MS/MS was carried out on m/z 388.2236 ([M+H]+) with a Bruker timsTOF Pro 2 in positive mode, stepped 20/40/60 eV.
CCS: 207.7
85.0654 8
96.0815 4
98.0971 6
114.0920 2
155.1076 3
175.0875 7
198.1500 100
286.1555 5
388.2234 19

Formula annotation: C21H29N3O4. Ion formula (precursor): C21H30N3O4+. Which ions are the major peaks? 286.1555 C16H20N3O2+; 198.1500 C11H20NO2+; 175.0875 C10H11N2O+; 98.0971 C6H12N+; 96.0815 C6H10N+; 85.0654 C5H9O+. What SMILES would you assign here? COc1cc(-c2noc(CN3CCC(OCC4CCCO4)CC3)n2)ccc1C. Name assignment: 1-{[3-(3-methoxy-4-methylphenyl)-1,2,4-oxadiazol-5-yl]methyl}-4-[(oxolan-2-yl)methoxy]piperidine.
